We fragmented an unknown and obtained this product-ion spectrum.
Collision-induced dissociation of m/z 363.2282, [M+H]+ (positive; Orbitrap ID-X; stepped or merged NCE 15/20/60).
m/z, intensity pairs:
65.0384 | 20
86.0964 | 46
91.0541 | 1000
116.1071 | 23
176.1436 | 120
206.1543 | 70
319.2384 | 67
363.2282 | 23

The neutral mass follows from [M+H]+ as 363.2282 - 1.0073 = 362.2209 Da.
Considering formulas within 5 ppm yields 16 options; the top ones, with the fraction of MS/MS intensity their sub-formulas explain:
C13H30N8O2S -0.9 ppm, 100%
C20H30N2O4 +1.0 ppm, 100%
C18H32F2N2OS +1.6 ppm, 95%
C21H26N6 -2.7 ppm, 88%
C14H31N6O3P +3.9 ppm, 95%
Rather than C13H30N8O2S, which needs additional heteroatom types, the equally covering C20H30N2O4 is selected (+1.0 ppm, RDBE 7).
Fragment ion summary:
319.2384 C19H31N2O2+, loss of carbon dioxide (CO2)
206.1543 C13H20NO+, loss of C7H11NO3
176.1436 C12H18N+, loss of C8H13NO4
91.0541 C7H7+, loss of C13H24N2O4; benzyl/tropylium
86.0964 C5H12N+, loss of C15H19NO4; leucine/isoleucine immonium
Pieces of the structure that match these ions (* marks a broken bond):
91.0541 *Cc1ccccc1
Record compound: Z-Ile-Leu-aldehyde [C20H30N2O4] CCC(C)C(NC(=O)OCc1ccccc1)C(=O)NC(C=O)CC(C)C
Isomeric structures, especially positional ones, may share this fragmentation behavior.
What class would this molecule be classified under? Amino acids, peptides, and analogues
